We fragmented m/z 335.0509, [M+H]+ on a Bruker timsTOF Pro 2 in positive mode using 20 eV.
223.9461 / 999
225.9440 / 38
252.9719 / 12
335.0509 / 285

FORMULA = C14H15BrN4O
PRECURSOR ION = C14H16BrN4O+
SMILES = O=C(NCC1CC=CCC1)c1cnn2cc(Br)cnc12
